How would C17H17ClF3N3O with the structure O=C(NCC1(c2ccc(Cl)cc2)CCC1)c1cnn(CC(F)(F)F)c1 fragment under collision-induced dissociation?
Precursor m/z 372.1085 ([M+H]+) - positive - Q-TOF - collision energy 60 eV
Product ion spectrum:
STRONG, above 30% of base peak: 125.016, 177.028
MEDIUM, 5-30%: 89.039
WEAK, below 5%: 99.000, 129.070, 157.021
